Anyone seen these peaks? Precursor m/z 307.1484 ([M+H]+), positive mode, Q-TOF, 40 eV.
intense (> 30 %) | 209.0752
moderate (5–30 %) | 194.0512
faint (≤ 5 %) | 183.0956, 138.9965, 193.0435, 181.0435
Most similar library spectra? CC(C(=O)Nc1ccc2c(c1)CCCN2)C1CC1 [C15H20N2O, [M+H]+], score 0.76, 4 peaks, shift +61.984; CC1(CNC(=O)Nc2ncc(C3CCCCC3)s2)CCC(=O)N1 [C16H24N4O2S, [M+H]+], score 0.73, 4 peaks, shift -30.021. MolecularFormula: C16H22N2O2S. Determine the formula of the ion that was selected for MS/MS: C16H23N2O2S+. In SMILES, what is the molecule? C=CC1OCCC1C(=O)Nc1nc2c(s1)CCCC2(C)C.
